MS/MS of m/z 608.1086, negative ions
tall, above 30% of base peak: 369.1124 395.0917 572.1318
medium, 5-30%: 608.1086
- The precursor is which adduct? [M+Cl]-
- Predicted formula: C25H22F3N7O4S
- Which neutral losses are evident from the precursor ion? ClH (hydrogen chloride) to 572.1318
- Assign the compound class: Organic nitrogen compounds > Organonitrogen compounds > Amines
- Annotation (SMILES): CN(c1ccc(NC(=O)Nc2ccc(OC(F)(F)F)cc2)cc1)c1ccnc(Nc2cccc(S(N)(=O)=O)c2)n1
- Instrument: Orbitrap ID-X
- Collision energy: NCE 15%
